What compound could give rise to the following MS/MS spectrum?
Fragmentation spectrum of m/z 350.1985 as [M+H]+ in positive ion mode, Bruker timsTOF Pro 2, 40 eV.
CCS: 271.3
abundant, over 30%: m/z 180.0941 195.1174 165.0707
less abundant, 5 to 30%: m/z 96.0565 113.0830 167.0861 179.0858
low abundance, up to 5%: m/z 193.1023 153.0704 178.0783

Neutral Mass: 349.1903
Precursor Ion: C20H24N5O+
Fragments: 195.1174 C15H15+, 193.1023 C15H13+, 180.0941 C14H12+, 179.0858 C14H11+, 113.0830 C4H9N4+, 96.0565 C4H6N3+
Formula: C20H23N5O
Rdbe: 12
Groups: urea, benzene ring
Name: 1-[bis(2-methylphenyl)methyl]-3-[(3-methyl-1H-1,2,4-triazol-5-yl)methyl]urea
Smiles: Cc1n[nH]c(CNC(=O)NC(c2ccccc2C)c2ccccc2C)n1
